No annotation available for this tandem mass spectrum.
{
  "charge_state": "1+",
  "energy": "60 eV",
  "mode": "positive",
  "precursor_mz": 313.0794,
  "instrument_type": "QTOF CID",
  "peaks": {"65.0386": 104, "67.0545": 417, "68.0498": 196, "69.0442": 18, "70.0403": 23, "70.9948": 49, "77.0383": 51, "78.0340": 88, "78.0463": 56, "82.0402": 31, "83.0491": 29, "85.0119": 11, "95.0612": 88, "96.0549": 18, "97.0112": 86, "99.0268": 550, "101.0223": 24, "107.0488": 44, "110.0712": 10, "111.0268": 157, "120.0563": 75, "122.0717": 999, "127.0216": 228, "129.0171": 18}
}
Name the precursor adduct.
[M+H]+
Molecular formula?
C12H16N4O2S2
SMILES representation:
Cc1cc(S(=O)(=O)NC2CCCn3ncnc32)sc1C
